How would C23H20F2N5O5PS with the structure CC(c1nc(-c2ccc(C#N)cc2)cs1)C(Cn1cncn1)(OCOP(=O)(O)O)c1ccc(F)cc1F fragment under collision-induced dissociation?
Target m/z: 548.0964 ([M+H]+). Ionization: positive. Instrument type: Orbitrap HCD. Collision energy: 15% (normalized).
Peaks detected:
> 227.0630 5.5
> 351.0754 28.7
> 420.1087 14.0 [C22H16F2N5S+]
> 450.1190 100.0 [C23H18F2N5OS+]
